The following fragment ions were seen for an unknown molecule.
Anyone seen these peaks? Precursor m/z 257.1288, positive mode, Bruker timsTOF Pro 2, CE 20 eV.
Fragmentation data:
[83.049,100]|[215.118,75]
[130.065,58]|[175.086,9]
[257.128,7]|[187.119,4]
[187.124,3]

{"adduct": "[M+H-H2O]+", "formula": "C15H18N2O3", "smiles": "CC(C)(CC(=O)O)NC(=O)Cn1ccc2ccccc21"}
